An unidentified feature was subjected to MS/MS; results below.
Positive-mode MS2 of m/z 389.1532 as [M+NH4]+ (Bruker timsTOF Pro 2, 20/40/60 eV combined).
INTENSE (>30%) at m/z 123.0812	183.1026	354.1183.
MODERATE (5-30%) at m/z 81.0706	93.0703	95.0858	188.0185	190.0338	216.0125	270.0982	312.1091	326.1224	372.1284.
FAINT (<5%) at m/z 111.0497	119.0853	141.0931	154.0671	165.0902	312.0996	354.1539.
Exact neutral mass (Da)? 371.1203
Peak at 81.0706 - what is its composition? C6H9+
What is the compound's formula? C17H22FNO5S
Equivalents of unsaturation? 7
Which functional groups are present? carboxylic acid; amide; benzene ring; aryl fluoride
What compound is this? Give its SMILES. C(C(=O)O)C1(CC(=O)Nc2cc(S(C)(=O)=O)ccc2F)CCCCC1
